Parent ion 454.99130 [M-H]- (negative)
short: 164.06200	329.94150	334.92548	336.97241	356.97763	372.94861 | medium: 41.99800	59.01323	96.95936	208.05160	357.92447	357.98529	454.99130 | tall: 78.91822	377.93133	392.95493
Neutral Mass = 456.0000
Formula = C17H15BrClFN4O3
Precursor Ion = C17H14BrClFN4O3-
Name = Selumetinib
Smiles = Cn1cnc2c(F)c(Nc3ccc(Br)cc3Cl)c(C(=O)NOCCO)cc21
Instrument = Orbitrap ID-X
Collision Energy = 30% (normalized)
